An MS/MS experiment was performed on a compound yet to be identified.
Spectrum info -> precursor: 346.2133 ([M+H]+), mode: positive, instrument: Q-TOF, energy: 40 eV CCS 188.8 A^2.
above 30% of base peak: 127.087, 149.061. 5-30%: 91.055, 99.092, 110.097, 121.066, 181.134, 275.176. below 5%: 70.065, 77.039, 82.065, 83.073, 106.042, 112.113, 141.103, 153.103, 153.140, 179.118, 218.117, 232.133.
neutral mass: 345.2052
precursor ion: C19H28N3O3+
fragments: 275.176 C16H23N2O2+; 181.134 C10H17N2O+; 149.061 C9H9O2+; 127.087 C6H11N2O+; 121.066 C8H9O+; 110.097 C7H12N+; 99.092 C5H11N2+; 91.055 C7H7+
diagnostic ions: 77.039 = phenyl
formula: C19H27N3O3
rdbe: 8
groups: amide; lactam; methoxy; tertiary amine; benzene ring; piperidine
smiles: COc1cc(C(=O)NC2CCN(C3CCN(C)C3=O)CC2)ccc1C
